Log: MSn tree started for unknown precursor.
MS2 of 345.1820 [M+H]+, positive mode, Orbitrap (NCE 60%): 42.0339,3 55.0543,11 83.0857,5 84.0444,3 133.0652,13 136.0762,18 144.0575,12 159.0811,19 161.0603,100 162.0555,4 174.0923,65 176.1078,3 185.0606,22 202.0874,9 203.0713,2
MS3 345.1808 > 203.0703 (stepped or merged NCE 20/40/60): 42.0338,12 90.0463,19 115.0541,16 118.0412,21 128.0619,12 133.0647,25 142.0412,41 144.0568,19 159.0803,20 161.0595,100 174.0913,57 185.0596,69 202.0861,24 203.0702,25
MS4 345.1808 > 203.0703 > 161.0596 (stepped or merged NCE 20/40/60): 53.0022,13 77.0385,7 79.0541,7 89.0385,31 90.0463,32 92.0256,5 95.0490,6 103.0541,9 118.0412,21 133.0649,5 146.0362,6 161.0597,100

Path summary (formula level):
C19H25N2O4+ -(C7H14N2O)-> C12H11O3+ -(C2H2O)-> C10H9O2+
formula: C19H24N2O4
smiles: COc1ccc(C2NC(=O)NC(C)=C2C(=O)OC2CCCC2C)cc1
